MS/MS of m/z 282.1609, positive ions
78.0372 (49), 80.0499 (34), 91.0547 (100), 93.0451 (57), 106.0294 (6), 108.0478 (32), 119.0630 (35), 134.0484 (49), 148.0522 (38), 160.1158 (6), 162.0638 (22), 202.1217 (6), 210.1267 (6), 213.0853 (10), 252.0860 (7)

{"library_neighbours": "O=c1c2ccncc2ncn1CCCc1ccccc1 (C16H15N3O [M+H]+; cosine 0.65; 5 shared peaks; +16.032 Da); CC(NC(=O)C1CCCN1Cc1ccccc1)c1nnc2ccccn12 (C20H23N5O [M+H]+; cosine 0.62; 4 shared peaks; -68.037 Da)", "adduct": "[M+H]+", "neutral_mass": "281.1528", "candidate_formulas": "C9H21ClFN7 (+1.9 ppm), C17H19N3O (+2.9 ppm), C12H19F4N3 (+7.5 ppm); 14 CHNOPSFCl formulas within 10 ppm", "formula": "C17H19N3O", "smiles": "Cc1noc2ncc(CNC(C)(C)c3ccccc3)cc12", "instrument": "Bruker timsTOF Pro 2", "collision_energy": "60 eV", "ccs": "210.7"}
